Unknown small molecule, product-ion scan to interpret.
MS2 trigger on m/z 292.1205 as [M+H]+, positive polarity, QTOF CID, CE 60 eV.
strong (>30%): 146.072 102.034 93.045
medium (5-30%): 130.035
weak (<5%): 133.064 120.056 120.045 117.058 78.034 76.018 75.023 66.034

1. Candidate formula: C16H13N5O
2. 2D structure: N#Cc1cccc(C(=O)NCCc2nnc3ccccn23)c1
